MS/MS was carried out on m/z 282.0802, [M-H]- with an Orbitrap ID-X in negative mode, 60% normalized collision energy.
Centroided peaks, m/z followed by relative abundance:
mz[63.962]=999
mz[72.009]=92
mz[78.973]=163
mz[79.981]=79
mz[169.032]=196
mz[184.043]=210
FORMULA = C13H17NO4S
SMILES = C=CCC(NS(=O)(=O)c1ccccc1CC)C(=O)O
